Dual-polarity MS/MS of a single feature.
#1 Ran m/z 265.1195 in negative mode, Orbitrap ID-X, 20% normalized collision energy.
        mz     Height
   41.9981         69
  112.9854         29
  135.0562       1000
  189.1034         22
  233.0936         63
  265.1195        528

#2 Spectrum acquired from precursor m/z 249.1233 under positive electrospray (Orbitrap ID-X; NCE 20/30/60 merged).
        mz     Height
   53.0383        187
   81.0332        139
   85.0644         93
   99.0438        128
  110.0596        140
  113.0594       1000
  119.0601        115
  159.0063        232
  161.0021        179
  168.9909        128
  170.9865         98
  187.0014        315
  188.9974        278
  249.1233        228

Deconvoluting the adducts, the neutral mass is 266.1268 from 265.1195 as [M-H]-; 266.1266 from 249.1233 as [M+H-H2O]+.
formula: C13H18N2O4
fragments: from the [M-H]- precursor, 233.0936 C12H13N2O3-; 135.0562 C7H7N2O-; 41.9981 CNO-
smiles: c1(C(=O)NC(C)(COC)CC(=O)O)cccc(C)n1
